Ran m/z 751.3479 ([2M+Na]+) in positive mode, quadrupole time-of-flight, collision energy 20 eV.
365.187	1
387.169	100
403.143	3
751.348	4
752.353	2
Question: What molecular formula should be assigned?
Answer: C22H24N2O3
Question: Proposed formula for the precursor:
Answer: C44H48N4NaO6+
Question: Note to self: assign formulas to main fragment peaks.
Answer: 387.169 C22H24N2NaO3+
Question: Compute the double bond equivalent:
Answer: 12
